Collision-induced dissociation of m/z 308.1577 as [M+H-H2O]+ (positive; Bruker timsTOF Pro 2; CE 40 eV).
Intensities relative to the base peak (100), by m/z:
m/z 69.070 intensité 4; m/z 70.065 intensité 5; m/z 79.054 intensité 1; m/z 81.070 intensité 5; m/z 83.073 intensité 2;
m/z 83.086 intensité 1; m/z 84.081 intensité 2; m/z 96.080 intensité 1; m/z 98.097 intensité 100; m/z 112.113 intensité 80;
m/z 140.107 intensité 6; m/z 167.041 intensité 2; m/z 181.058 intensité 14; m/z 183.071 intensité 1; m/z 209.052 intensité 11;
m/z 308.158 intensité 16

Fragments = 181.058 C9H7F2N2+; 112.113 C7H14N+; 98.097 C6H12N+
Formula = C16H21F2N3O2
Rdbe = 7
Groups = amide; aniline nitrogen; benzene ring; piperidine; aryl fluoride
Smiles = CC(=O)Nc1cc(F)c(F)cc1NCC(=O)N1CCCC(C)C1
